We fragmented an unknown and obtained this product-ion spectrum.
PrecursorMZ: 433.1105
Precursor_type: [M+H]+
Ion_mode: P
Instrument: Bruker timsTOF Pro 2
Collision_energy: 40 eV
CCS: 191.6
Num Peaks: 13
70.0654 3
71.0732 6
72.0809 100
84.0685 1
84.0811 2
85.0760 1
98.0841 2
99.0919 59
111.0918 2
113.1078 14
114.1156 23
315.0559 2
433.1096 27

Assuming [M+H]+, what neutral mass results? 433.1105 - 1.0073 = 432.1032 Da.
Formula: C20H21ClN4O3S, +2.2 ppm, RDBE 12 (one of 293 candidates at 10 ppm).
Assigned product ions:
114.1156 C6H14N2+, loss of C14H8ClN2O3S
113.1078 C6H13N2+, loss of C14H9ClN2O3S
99.0919 C5H11N2+, loss of C15H11ClN2O3S
72.0809 C4H10N+, loss of C16H12ClN3O3S
71.0732 C4H9N+, loss of C16H13ClN3O3S
These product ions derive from CCN1CCN(S(=O)(=O)c2ccc(Cl)c(C(=O)Nc3cccc(C#N)c3)c2)CC1, molecular formula C20H21ClN4O3S.
